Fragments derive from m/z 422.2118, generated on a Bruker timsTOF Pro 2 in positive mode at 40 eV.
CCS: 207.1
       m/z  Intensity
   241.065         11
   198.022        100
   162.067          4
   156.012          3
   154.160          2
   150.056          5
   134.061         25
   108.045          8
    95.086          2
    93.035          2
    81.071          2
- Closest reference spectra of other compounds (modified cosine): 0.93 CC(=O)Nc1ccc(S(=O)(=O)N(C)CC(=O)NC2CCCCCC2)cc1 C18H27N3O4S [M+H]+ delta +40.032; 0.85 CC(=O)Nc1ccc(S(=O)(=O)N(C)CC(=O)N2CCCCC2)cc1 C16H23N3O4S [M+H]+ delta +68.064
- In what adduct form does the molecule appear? [M+H]+
- Molecular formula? C21H31N3O4S
- Assign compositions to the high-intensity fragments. 198.022 C8H8NO3S+, 156.012 C6H6NO2S+, 134.061 C8H8NO+
- SMILES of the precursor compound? CC(=O)Nc1ccc(S(=O)(=O)N(C)CC(=O)N2CCC(C)C3CCCCC32)cc1
